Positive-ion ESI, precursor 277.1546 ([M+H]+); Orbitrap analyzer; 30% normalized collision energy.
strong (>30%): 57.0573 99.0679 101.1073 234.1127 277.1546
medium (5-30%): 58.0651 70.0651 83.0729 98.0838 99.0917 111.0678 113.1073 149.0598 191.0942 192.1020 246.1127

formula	C15H20N2O3
precursor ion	C15H21N2O3+
smiles	CC(=O)c1ccc(OCC(=O)N2CCN(C)CC2)cc1
